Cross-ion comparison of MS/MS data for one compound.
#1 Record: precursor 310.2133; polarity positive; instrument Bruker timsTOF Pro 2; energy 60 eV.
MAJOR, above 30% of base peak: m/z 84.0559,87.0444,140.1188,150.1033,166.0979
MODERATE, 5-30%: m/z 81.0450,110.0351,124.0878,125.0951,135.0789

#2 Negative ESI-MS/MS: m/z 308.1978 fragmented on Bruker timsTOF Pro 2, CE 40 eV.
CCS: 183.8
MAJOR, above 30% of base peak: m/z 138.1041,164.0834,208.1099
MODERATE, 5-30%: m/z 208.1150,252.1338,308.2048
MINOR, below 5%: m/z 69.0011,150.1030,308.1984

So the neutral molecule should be 309.2060 from 310.2133 as [M+H]+, 309.2051 from 308.1978 as [M-H]-.
1. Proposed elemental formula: C16H27N3O3
2. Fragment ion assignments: from the [M+H]+ precursor, 166.0979 C8H12N3O+; 150.1033 C8H12N3+; 140.1188 C7H14N3+; 87.0444 C4H7O2+
3. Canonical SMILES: CC(C)(C)c1cc(NC(=O)C2COCCO2)n(C(C)(C)C)n1
